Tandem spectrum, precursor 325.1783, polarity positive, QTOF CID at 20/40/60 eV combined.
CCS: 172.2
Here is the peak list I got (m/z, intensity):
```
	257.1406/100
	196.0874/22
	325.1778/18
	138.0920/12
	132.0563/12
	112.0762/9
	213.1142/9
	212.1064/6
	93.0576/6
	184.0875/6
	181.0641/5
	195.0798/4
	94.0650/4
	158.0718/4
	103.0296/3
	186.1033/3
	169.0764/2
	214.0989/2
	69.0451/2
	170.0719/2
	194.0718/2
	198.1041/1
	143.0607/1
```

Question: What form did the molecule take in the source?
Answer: [M+H]+
Question: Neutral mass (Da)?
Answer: 324.1699
Question: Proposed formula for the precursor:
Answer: C17H21N6O+
Question: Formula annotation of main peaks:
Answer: 257.1406 C14H17N4O+; 196.0874 C12H10N3+; 138.0920 C8H12NO+
Question: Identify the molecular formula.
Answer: C17H20N6O
Question: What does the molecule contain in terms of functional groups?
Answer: amide; nitrile; pyridine; piperidine; imidazole
Question: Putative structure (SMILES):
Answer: N#Cc1ccc(N2CCC(C(=O)NCCn3ccnc3)CC2)nc1
